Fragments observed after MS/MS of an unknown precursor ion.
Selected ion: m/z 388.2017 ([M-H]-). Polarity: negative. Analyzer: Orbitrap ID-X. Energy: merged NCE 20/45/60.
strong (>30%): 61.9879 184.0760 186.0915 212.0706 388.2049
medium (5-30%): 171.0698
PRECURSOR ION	C24H26N3O2-
FORMULA	C24H27N3O2
RDBE	13
SMILES	Cc1ccc2cc(CCC(=O)NCCN3CCc4ccccc4C3)c(=O)[nH]c2c1
NAME	3-(2-HYDROXY-7-METHYLQUINOLIN-3-YL)-N-[2-(1,2,3,4-TETRAHYDROISOQUINOLIN-2-YL)ETHYL]PROPANAMIDE
